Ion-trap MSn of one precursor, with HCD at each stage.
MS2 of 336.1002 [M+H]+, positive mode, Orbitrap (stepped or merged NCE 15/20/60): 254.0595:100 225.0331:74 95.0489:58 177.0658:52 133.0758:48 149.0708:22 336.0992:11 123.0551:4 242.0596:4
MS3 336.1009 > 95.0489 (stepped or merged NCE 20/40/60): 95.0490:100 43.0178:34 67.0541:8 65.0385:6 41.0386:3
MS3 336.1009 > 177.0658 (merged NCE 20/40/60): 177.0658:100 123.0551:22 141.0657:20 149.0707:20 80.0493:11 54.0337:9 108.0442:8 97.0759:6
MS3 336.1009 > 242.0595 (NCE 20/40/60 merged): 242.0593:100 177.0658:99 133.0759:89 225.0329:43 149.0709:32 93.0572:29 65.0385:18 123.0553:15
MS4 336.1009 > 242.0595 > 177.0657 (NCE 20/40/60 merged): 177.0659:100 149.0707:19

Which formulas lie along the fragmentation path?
C15H18N3O4S+ -(C9H11N3O3S)-> C6H7O+
C15H18N3O4S+ -(C6H6O)-> C9H12N3O3S+
Neutral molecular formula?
C15H17N3O4S
What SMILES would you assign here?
O=S(=O)(NCc1ccc(C)o1)c1ccc(-c2n[nH]c(C)c2C)o1
Record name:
5-(3,4-DIMETHYL-1H-PYRAZOL-5-YL)-N-[(5-METHYLFURAN-2-YL)METHYL]FURAN-2-SULFONAMIDE
